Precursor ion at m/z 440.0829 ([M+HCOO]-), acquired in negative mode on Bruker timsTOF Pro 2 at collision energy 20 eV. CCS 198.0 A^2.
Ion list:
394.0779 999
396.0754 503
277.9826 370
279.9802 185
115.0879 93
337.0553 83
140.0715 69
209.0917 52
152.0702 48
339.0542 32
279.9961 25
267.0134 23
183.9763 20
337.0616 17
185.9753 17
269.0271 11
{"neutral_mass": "395.0845", "precursor_ion": "C18H23BrN3O5-", "fragments": "394.0779 C17H21BrN3O3-; 277.9826 C12H9BrNO2-; 115.0879 C5H11N2O-", "neutral_losses": "CH2O2 (formic acid from the adduct) to 394.0779", "formula": "C17H22BrN3O3", "rdbe": "8", "groups": "amide; lactam; benzene ring; aryl bromide", "smiles": "CCN(CC(=O)NC)C(=O)C1CC(=O)N(c2ccc(Br)c(C)c2)C1", "name": "2-{1-[1-(4-bromo-3-methylphenyl)-5-oxopyrrolidin-3-yl]-N-ethylformamido}-N-methylacetamide"}
